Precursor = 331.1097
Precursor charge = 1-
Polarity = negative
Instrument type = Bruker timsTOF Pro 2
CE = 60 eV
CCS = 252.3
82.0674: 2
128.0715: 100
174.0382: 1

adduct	[M-H]-
formula	C17H17FN2O4
fragments	128.0715 C6H10NO2-
rdbe	10
smiles	O=C(O)C1CCCCN1C(=O)Cc1coc(-c2ccc(F)cc2)n1
